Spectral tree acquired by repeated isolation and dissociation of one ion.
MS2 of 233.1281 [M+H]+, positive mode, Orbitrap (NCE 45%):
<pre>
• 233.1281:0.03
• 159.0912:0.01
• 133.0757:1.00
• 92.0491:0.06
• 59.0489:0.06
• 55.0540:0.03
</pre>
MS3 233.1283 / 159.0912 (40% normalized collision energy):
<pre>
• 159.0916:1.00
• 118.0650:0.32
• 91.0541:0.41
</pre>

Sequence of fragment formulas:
C13H17N2O2+, minus C3H6O2 gives C10H11N2+
Which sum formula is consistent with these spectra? C13H16N2O2. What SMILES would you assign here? Cc1nc2ccccc2n1C(C(=O)O)C(C)C. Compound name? 3-methyl-2-(2-methyl-1H-1,3-benzodiazol-1-yl)butanoic acid.
